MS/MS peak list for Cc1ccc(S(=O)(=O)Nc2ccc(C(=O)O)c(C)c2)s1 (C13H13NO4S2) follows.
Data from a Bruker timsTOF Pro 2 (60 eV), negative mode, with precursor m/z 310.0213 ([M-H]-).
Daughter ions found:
97.012:100 96.005:47 105.058:43 111.015:16 106.067:8 168.079:4 104.049:3 110.006:2 112.000:2
CCS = 169.5
